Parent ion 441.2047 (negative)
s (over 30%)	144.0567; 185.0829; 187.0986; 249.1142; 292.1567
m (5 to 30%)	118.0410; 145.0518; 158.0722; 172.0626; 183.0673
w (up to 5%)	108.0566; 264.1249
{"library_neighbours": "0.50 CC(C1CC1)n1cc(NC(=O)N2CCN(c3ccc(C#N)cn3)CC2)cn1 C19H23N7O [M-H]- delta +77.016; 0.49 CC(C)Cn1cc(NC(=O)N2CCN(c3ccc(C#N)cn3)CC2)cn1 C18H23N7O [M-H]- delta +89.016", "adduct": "[M-H]-", "candidate_formulas": "C21H37ClF2O3S (-0.1 ppm), C20H37F2O4PS (+0.3 ppm), C25H26N6O2 (+0.6 ppm), C18H36Cl2N4O4 (+1.4 ppm), C19H28F2N6O4 (-4.6 ppm); 68 CHNOPSFCl formulas within 5 ppm", "formula": "C25H26N6O2", "fragments": "292.1567 C17H18N5-; 249.1142 C15H13N4-; 187.0986 C10H11N4-; 185.0829 C10H9N4-; 144.0567 C8H6N3-", "class": "Benzenoids / Benzene and substituted derivatives", "smiles": "COc1ccc(NC(=O)N2CCC3(C2)Nc2cccnc2N=C3NCc2ccccc2)cc1", "instrument": "Orbitrap ID-X, MSn scans merged into one pseudo-MS2", "collision_energy": "NCE 15/20/40/60 merged"}
